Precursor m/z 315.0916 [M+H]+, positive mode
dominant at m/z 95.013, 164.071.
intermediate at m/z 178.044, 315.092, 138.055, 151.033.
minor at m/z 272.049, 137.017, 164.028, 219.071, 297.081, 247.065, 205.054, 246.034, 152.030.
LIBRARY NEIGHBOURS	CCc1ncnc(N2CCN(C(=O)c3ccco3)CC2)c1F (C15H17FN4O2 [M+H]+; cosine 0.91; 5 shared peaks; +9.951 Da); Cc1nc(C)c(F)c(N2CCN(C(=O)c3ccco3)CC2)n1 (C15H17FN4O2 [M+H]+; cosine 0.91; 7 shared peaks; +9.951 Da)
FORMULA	C15H14N4O2S
PRECURSOR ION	C15H15N4O2S+
FRAGMENTS	178.044 C8H8N3S+; 164.071 C9H10NO2+; 138.055 C7H8NO2+; 95.013 C5H3O2+
GROUPS	amide, pyridine, piperazine, furan, thiazole
SMILES	C1CN(C(=O)c2ccco2)CCN1c1nc2cccnc2s1
INSTRUMENT	Bruker timsTOF Pro 2
COLLISION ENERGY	40 eV
CCS	175.0
